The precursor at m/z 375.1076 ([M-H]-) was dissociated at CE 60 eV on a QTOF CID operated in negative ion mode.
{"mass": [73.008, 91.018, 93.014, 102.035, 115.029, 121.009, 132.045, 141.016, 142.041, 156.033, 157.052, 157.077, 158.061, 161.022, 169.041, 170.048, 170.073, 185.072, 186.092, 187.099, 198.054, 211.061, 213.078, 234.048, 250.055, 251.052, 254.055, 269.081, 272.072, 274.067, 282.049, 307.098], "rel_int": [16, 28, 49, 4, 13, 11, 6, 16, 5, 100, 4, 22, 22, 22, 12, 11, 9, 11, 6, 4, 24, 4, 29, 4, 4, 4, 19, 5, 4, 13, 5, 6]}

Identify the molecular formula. C18H15F3N4O2
What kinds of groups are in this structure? amide, benzene ring, aryl fluoride
Identity: 4-(difluoromethoxy)-N-[2-(3-ethyl-1H-1,2,4-triazol-5-yl)phenyl]-3-fluorobenzamide
Proposed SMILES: CCc1n[nH]c(-c2ccccc2NC(=O)c2ccc(OC(F)F)c(F)c2)n1
